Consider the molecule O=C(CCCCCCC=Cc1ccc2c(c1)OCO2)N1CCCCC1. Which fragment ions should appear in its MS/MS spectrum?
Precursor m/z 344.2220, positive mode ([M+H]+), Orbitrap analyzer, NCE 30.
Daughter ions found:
69.0698	41
84.0807	175
86.0964	883
98.0964	111
112.0757	216
135.0441	999
154.1226	31
168.1384	20
222.1856	149
241.1227	24
344.2220	454
